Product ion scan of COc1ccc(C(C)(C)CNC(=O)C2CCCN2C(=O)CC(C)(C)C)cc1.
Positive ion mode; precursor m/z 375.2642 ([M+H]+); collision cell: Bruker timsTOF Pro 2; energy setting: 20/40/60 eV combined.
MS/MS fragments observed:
70.066 25 C4H8N+
99.081 3 C6H11O+
121.066 11 C8H9O+
163.113 16 C11H15O+
168.139 50 C10H18NO+
196.134 100 C11H18NO2+
277.192 38 C16H25N2O2+
375.266 17 C22H35N2O3+
